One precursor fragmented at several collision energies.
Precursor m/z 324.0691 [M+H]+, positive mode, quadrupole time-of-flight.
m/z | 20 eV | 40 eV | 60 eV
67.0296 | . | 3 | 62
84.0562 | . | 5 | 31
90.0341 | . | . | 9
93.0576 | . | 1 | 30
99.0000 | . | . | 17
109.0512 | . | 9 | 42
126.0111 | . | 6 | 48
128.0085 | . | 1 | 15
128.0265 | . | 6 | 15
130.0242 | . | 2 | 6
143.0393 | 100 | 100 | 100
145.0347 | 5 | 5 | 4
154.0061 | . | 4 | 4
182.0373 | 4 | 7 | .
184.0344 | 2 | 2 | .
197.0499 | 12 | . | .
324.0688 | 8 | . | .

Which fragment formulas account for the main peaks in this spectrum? 197.0499 C7H9N4OS+, 143.0393 C4H7N4S+, 128.0265 C6H7ClN+, 126.0111 C6H5ClN+, 109.0512 C4H5N4+, 93.0576 C6H7N+
Neutral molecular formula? C13H14ClN5OS
Which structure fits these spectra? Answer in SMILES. c1ccc(Cl)c(NC(=O)CCSc2nc(N)cc(N)n2)c1
What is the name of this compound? N-(2-chlorophenyl)-3-[(4,6-diaminopyrimidin-2-yl)sulfanyl]propanamide
